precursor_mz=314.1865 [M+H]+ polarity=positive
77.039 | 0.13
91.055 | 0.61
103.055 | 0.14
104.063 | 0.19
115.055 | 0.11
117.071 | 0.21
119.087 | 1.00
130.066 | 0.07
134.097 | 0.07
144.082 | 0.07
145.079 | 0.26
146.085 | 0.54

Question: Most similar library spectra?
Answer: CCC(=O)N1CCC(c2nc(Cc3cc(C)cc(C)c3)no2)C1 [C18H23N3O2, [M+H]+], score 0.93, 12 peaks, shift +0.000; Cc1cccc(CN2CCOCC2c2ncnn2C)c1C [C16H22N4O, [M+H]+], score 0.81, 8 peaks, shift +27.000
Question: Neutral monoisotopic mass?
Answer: 313.1790
Question: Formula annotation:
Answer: C18H23N3O2
Question: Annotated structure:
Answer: CCC(=O)N1CCC(c2nc(Cc3cc(C)ccc3C)no2)C1
Question: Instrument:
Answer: Bruker timsTOF Pro 2
Question: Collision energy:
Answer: 60 eV
Question: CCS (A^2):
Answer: 167.7
